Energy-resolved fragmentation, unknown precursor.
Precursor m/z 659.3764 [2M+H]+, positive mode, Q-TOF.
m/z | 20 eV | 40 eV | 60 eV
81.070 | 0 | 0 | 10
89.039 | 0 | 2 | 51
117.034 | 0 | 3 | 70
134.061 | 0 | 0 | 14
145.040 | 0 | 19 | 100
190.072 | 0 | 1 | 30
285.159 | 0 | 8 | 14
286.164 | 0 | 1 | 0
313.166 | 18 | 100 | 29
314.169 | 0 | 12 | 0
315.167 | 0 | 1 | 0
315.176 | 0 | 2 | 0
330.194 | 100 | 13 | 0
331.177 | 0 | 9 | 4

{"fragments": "330.194 C17H24N5O2+, 313.166 C17H21N4O2+, 190.072 C8H8N5O+, 89.039 C7H5+, 81.070 C6H9+", "formula": "C17H23N5O2", "smiles": "NC(=O)c1ccc(-c2nnn(CCCCC3CCOCC3)n2)cc1"}
